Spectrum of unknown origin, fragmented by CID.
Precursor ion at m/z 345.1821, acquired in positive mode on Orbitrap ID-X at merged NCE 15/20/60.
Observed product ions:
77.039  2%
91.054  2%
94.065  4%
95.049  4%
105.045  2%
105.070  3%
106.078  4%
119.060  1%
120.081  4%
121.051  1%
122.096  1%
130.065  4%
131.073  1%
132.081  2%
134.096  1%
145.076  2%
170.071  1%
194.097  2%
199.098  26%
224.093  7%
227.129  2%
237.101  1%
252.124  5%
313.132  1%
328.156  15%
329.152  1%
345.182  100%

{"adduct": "[M+H]+", "neutral_mass": "344.1749", "fragments": "328.156 C20H18N5+; 252.124 C14H14N5+; 224.093 C12H10N5+", "neutral_losses": "H3N (ammonia) to 328.156", "diagnostic_ions": "77.039 = phenyl", "formula": "C20H20N6", "groups": "aniline nitrogen; benzene ring; pyrazole; pyrimidine", "smiles": "Cc1ccc(Nc2nc(Nc3ccccc3)c3cnn(C)c3n2)cc1C"}
